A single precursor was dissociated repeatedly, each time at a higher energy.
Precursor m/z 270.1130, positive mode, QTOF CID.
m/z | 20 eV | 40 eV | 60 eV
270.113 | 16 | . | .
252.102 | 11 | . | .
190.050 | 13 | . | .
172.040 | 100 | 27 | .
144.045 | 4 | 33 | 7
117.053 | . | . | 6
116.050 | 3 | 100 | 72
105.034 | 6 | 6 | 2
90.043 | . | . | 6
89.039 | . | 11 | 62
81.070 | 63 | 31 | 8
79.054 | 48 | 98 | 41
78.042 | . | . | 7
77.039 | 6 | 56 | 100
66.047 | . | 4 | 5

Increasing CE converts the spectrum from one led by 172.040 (C10H6NO2+) to one led by 77.039 (C6H5+).
1. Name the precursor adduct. [M+H]+
2. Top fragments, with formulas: 252.102 C16H14NO2+; 190.050 C10H8NO3+; 172.040 C10H6NO2+; 144.045 C9H6NO+; 116.050 C8H6N+; 81.070 C6H9+; 79.054 C6H7+; 77.039 C6H5+
3. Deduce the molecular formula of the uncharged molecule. C16H15NO3
4. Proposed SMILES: O=C(OC1(C2CC2)CC1)c1coc(-c2ccccc2)n1
